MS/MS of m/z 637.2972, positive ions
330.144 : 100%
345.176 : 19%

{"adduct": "[2M+Na]+", "formula": "C15H21N3O4", "precursor_ion": "C30H42N6NaO8+", "rdbe": "7", "instrument": "Bruker timsTOF Pro 2", "collision_energy": "60 eV", "ccs": "257.9"}
